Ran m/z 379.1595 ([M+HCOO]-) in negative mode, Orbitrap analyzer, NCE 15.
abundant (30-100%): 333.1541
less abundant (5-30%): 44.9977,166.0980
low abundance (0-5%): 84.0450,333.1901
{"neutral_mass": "334.1617", "formula": "C14H21F3N4O2", "fragments": "333.1541 C14H20F3N4O2-; 166.0980 C8H12N3O-; 84.0450 C4H6NO-", "neutral_losses": "CH2O2 (formic acid from the adduct) to 333.1541", "smiles": "CC(C)C(NC(=O)N1CCOC(c2ccnn2C)C1)C(F)(F)F"}
